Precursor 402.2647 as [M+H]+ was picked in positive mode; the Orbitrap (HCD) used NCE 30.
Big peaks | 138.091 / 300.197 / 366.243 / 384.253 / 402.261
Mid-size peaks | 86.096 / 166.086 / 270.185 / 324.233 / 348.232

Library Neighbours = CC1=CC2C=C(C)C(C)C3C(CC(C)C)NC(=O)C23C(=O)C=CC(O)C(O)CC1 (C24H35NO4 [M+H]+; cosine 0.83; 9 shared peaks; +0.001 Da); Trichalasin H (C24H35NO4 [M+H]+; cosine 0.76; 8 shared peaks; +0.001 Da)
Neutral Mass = 401.2566
Formula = C24H35NO4
Precursor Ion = C24H36NO4+
Fragments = 384.253 C24H34NO3+; 366.243 C24H32NO2+; 348.232 C24H30NO+; 324.233 C22H30NO+; 300.197 C19H26NO2+; 270.185 C18H24NO+; 166.086 C9H12NO2+; 138.091 C8H12NO+
Neutral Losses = H2O (water) to 384.253, H4O2 (two waters) to 366.243
Rdbe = 8
Smiles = CC1C(C)=CC2C3C4OC(C)(CCC4O)C3CC(=O)C23C(=O)NC(CC(C)C)C13
